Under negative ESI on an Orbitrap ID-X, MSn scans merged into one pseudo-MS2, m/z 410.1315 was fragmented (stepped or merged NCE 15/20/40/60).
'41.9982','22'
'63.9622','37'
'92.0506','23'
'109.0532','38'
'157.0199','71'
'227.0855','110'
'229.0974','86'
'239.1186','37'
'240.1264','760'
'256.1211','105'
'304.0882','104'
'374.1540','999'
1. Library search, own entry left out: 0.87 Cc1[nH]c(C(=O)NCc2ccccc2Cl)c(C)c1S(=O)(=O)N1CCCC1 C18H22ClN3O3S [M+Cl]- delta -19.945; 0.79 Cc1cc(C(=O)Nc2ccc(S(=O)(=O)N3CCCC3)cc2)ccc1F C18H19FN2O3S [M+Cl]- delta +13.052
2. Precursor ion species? [M+Cl]-
3. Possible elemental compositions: C19H25N3O3S (+1.2 ppm), C17H27F2N3S2 (+1.7 ppm), C17H30NO4PS (-3.2 ppm), C12H19F6N7 (+4.0 ppm); 42 CHNOPSFCl formulas within 5 ppm
4. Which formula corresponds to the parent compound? C19H25N3O3S
5. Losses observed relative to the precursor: ClH (hydrogen chloride) to 374.1540
6. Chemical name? N-(2,3-DIMETHYLPHENYL)-3,5-DIMETHYL-4-(PYRROLIDINE-1-SULFONYL)-1H-PYRROLE-2-CARBOXAMIDE
7. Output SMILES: Cc1cccc(NC(=O)c2[nH]c(C)c(S(=O)(=O)N3CCCC3)c2C)c1C
